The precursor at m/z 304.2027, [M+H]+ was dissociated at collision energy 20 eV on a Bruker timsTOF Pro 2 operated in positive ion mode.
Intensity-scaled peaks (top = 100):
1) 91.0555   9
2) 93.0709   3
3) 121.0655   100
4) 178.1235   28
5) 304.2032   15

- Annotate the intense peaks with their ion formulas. 178.1235 C11H16NO+; 121.0655 C8H9O+; 91.0555 C7H7+
- m/z 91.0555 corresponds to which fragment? C7H7+
- What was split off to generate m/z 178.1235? C6H10N2O
- Notable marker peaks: 91.0555 = benzyl/tropylium
- Write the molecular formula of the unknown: C17H25N3O2
- What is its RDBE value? 7
- Functional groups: methoxy; secondary amine; benzene ring
- Translate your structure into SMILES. COc1ccccc1CNC(C)(C)c1noc(C(C)(C)C)n1
- Which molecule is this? [2-(5-tert-butyl-1,2,4-oxadiazol-3-yl)propan-2-yl][(2-methoxyphenyl)methyl]amine
